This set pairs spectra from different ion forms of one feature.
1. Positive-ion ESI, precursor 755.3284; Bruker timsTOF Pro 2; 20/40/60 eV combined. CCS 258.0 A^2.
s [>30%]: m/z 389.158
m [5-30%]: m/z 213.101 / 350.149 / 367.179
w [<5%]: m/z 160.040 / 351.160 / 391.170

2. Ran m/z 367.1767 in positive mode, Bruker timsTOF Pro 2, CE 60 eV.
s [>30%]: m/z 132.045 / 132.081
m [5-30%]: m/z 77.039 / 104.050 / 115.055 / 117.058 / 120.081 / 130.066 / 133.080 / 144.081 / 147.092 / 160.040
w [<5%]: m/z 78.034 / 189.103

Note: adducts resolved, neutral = 366.1696 from 755.3284 as [2M+Na]+; 366.1694 from 367.1767 as [M+H]+.
1. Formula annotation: C20H22N4O3
2. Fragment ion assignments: from the [M+H]+ precursor, 160.040 C9H6NO2+, 132.081 C9H10N+, 132.045 C8H6NO+, 104.050 C7H6N+, 77.039 C6H5+
3. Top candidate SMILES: N(C(=O)N1CCc2c(cccc2NC(C)=O)C1)c1ccc(C)c(C(N)=O)c1
